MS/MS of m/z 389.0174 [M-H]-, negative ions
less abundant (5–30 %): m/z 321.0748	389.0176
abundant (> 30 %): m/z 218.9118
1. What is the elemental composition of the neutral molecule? C14H19BrN2O4S
2. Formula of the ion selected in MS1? C14H18BrN2O4S-
3. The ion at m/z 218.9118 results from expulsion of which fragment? C8H14N2O2
4. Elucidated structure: CC(C)N1CCN(S(=O)(=O)c2ccc(C(=O)O)cc2Br)CC1
5. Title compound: 3-bromo-4-{[4-(propan-2-yl)piperazin-1-yl]sulfonyl}benzoic acid
6. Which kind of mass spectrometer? Bruker timsTOF Pro 2
7. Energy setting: 20 eV
8. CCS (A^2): 260.1
